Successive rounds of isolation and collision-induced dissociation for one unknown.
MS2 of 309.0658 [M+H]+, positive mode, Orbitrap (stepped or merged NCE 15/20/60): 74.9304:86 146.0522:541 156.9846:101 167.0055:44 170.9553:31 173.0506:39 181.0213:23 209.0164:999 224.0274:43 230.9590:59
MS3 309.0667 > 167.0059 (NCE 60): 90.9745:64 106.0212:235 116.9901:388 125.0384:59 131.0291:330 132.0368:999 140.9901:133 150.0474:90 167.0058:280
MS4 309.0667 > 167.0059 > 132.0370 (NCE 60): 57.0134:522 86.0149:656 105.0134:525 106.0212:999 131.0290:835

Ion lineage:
C12H11ClFN6O+ -(C3H6N6O)-> C9H5ClF+ -(Cl)-> C9H5F+
Q: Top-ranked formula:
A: C12H10ClFN6O
Q: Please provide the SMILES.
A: Nc1nnnn1NCc1ccc(-c2ccc(F)c(Cl)c2)o1
